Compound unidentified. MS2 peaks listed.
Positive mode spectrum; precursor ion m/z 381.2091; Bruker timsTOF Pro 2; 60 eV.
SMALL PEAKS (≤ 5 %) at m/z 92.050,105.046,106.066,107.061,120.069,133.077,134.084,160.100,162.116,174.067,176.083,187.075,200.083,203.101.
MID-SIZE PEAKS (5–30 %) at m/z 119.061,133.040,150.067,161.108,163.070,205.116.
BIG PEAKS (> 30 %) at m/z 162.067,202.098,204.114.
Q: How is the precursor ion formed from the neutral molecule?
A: [M+H]+
Q: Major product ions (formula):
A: 204.114 C11H14N3O+; 202.098 C11H12N3O+; 162.067 C8H8N3O+; 150.067 C7H8N3O+; 133.040 C7H5N2O+
Q: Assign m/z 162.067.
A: C8H8N3O+
Q: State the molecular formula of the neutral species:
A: C22H25FN4O
Q: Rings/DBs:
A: 12
Q: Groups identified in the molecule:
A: urea; benzene ring; pyridine; pyrrolidine; aryl fluoride
Q: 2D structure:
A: O=C(NCc1ccc(N2CCCC2)nc1)N1CC=C(c2ccccc2F)CC1
Q: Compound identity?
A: 4-(2-fluorophenyl)-N-{[6-(pyrrolidin-1-yl)pyridin-3-yl]methyl}-1,2,3,6-tetrahydropyridine-1-carboxamide
